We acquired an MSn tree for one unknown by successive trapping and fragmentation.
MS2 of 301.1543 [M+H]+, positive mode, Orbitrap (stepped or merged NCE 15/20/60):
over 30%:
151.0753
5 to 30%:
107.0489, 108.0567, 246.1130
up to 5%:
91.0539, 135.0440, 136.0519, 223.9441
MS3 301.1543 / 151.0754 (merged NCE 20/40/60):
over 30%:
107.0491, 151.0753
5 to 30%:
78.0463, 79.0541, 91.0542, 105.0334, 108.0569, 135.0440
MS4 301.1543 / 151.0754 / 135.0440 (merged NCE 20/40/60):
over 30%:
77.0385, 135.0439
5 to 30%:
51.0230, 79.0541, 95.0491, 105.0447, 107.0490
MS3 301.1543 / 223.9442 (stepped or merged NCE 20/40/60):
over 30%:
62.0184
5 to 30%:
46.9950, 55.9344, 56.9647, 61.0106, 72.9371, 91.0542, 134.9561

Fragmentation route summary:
C17H21N2O3+, minus C8H10N2O gives C9H11O2+, minus CH4 gives C8H7O2+
FORMULA	C17H20N2O3
SMILES	N1(Cc2ccc(OC)c(OC)c2)CC(Oc2ccncc2)C1
NAME	4-({1-[(3,4-dimethoxyphenyl)methyl]azetidin-3-yl}oxy)pyridine
